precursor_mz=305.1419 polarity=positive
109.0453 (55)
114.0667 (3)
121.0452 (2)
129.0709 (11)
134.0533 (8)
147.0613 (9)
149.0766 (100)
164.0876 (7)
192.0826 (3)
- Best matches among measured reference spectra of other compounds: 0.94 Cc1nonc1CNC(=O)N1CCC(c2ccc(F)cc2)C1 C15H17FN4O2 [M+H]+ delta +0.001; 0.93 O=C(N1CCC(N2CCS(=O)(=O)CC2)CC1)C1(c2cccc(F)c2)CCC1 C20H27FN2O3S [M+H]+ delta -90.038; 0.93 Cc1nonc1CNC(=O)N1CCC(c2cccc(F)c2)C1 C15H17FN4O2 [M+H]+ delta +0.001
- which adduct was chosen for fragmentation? [M+H]+
- Provide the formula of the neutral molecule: C15H17FN4O2
- What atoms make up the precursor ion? C15H18FN4O2+
- SMILES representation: Cc1nonc1CNC(=O)N1CCCC1c1cccc(F)c1
- MS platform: Bruker timsTOF Pro 2
- Collision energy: 40 eV
- Collision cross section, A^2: 166.7
